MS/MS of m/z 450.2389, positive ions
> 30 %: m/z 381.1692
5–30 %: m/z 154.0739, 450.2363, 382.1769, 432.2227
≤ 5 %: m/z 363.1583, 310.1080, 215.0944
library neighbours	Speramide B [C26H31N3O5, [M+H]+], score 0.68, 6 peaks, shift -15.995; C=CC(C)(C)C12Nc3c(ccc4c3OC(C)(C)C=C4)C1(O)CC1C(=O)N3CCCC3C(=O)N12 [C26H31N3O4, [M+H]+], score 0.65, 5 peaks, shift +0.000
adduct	[M+H]+
neutral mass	449.2315
candidate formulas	C16H35ClF3N7S (+0.2 ppm), C26H31N3O4 (+0.4 ppm), C14H34F2N7O5P (-2.4 ppm), C12H36N9O5PS (+4.1 ppm); 59 CHNOPSFCl formulas within 5 ppm
formula	C26H31N3O4
precursor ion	C26H32N3O4+
fragments	382.1769 C21H24N3O4+; 381.1692 C21H23N3O4+; 154.0739 C7H10N2O2+
smiles	O=C1NC(CC2(C(C)(C)C=C)C(=O)Nc3cc4c(cc32)C=CC(C)(C)O4)C(=O)N2CCCC12
name	Asperversiamide H
main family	Trichocomaceae
instrument	Orbitrap ID-X
collision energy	NCE 20%
